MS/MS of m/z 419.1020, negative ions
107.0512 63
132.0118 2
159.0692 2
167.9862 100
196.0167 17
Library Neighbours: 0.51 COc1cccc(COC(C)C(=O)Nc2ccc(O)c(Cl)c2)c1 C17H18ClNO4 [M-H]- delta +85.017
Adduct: [M+HCOO]-
Formula: C19H19ClN2O4
Precursor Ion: C20H20ClN2O6-
Rdbe: 11
Smiles: Cc1ccc(OCCNC(=O)CCn2c(=O)oc3cc(Cl)ccc32)cc1
Instrument: Bruker timsTOF Pro 2
Collision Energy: 40 eV
Ccs: 199.8
